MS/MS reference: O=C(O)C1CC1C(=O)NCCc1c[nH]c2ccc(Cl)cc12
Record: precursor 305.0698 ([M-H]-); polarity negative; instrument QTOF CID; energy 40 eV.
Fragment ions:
high (30-100%)	84.0463 [C4H6NO-]
mid (5-30%)	110.0253 [C5H4NO2-] 193.0534 [C10H10ClN2-] 261.0817 [C14H14ClN2O-]
low (0-5%)	150.0133 [C8H5ClN-] 164.0278 [C9H7ClN-]
